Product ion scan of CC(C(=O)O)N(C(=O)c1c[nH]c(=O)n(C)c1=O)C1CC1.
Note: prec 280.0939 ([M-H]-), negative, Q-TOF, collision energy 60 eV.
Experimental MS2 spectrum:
```text
[125.0364]=100 (C5H5N2O2-)
[73.0292]=62 (C3H5O2-)
[124.0274]=43
[96.0326]=18 (C4H4N2O-)
[152.0213]=16 (C6H4N2O3-)
[100.0407]=11 (C4H6NO2-)
[150.0334]=11
[65.9978]=5 (C3NO-)
```
